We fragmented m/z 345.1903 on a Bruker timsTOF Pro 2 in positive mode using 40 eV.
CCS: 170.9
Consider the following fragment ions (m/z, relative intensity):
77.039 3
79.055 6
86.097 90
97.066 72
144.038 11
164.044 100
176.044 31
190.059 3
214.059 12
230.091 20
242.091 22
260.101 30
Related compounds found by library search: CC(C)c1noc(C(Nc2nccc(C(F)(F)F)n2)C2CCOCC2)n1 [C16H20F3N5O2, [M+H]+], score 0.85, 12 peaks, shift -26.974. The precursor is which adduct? [M+H]+. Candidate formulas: C16H23F3N4O (+1.8 ppm), C12H25N8O2P (-2.3 ppm), C18H26F2O4 (+9.0 ppm); 44 CHNOPSFCl formulas within 10 ppm. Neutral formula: C16H23F3N4O. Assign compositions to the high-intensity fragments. 260.101 C11H13F3N3O+, 176.044 C6H5F3N3+, 164.044 C5H5F3N3+, 97.066 C6H9O+, 86.097 C5H12N+. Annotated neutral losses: C5H11N (piperidine) to 260.101. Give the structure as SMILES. n1ccc(C(F)(F)F)nc1NCC1(N2CCCCC2)CCOCC1.
